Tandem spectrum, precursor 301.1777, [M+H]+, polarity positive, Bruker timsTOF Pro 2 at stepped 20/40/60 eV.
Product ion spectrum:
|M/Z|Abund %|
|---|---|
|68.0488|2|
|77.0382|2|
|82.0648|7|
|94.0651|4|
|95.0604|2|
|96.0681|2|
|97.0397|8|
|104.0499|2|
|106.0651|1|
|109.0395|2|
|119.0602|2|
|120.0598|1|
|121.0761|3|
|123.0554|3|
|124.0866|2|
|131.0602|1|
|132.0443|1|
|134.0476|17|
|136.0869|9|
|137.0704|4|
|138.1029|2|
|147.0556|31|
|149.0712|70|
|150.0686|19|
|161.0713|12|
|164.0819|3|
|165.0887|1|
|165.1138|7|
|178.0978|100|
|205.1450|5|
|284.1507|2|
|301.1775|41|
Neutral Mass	300.1699
Precursor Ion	C15H21N6O+
Fragments	178.0978 C9H12N3O+, 149.0712 C8H9N2O+, 147.0556 C8H7N2O+
Formula	C15H20N6O
Rdbe	9
Groups	phenol, tertiary amine, pyrrolidine
Smiles	Cn1nc(C2CC2)nc1CN1CCCC1c1ccc(O)nn1
